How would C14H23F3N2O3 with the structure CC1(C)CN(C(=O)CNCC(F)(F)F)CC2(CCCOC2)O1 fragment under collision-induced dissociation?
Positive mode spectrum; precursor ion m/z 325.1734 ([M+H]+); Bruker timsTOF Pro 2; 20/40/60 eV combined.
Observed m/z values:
strong (>30%): 97.066 [C6H9O+] 112.038 [C3H5F3N+] 325.174 [C14H24F3N2O3+]
medium (5-30%): 84.081 [C5H10N+] 92.031 [C3H4F2N+] 168.139 [C10H18NO+] 186.150 [C10H20NO2+] 307.164 [C14H22F3N2O2+]
weak (<5%): 79.055 124.113 [C8H14N+] 211.106 [C8H14F3N2O+]
